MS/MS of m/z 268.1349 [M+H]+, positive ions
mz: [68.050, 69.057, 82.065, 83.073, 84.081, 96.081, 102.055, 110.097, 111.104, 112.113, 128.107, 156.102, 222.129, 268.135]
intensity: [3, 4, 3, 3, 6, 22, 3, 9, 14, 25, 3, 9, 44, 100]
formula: C14H18FNO3
fragments: 222.129 C13H17FNO+; 156.102 C8H14NO2+; 112.113 C7H14N+; 111.104 C7H13N+; 110.097 C7H12N+; 96.081 C6H10N+; 84.081 C5H10N+; 69.057 C4H7N+
diagnostic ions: 84.081 = tetrahydropyridinium (piperidine type)
smiles: CC(C(=O)O)N1CCC(Oc2ccc(F)cc2)CC1
instrument: Bruker timsTOF Pro 2
collision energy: stepped 20/40/60 eV
ccs: 163.0
